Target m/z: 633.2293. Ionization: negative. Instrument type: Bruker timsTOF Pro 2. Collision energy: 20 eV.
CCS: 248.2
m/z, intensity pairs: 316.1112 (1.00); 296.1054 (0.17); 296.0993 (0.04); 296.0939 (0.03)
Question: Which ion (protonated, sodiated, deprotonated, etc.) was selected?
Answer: [2M-H]-
Question: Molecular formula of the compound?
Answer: C16H16FN3O3
